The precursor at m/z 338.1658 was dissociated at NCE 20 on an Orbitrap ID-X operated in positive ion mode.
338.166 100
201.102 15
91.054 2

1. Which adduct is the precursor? [M+H]+
2. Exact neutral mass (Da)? 337.1590
3. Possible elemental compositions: C20H20FN3O (-1.5 ppm), C15H20F5N3 (+2.3 ppm), C15H23N5O2S (+3.8 ppm); 19 CHNOPSFCl formulas within 5 ppm
4. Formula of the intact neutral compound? C20H20FN3O
5. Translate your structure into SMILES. Cc1cc(N2CCN(c3ccc(F)cc3)CC2)nc2cc(O)ccc12
